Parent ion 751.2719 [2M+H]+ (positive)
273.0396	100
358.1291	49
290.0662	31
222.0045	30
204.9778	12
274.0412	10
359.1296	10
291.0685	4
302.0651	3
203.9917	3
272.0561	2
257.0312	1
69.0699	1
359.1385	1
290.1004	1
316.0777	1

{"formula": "C17H23F2NO4S", "groups": "amide; sulfone; alcohol; benzene ring; aryl fluoride", "smiles": "O=S(=O)(c1ccc(F)c(C(=O)NCCC(O)CC)c1F)C1CCCC1", "instrument": "Bruker timsTOF Pro 2", "collision_energy": "60 eV", "ccs": "253.7"}
